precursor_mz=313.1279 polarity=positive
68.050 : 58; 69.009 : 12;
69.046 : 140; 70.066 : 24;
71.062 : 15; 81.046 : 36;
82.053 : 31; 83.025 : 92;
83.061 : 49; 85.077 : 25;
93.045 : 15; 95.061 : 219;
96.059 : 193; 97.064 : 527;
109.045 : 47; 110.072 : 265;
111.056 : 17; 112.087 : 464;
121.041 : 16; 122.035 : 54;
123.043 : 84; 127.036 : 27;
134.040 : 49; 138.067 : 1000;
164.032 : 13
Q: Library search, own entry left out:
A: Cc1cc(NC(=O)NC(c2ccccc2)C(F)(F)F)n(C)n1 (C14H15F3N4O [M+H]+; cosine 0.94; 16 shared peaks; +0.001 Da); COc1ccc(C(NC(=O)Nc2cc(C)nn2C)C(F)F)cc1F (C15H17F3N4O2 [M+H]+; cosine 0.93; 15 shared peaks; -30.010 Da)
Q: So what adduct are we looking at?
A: [M+H]+
Q: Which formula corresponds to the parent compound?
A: C14H15F3N4O
Q: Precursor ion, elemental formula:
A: C14H16F3N4O+
Q: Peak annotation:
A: 138.067 C6H8N3O+; 122.035 C5H4N3O+; 112.087 C5H10N3+
Q: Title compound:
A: 1-[2,2-difluoro-2-(4-fluorophenyl)ethyl]-3-(1,3-dimethyl-1H-pyrazol-5-yl)urea
Q: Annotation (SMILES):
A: Cc1cc(NC(=O)NCC(F)(F)c2ccc(F)cc2)n(C)n1
Q: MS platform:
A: Bruker timsTOF Pro 2
Q: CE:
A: 60 eV
Q: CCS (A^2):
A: 174.3
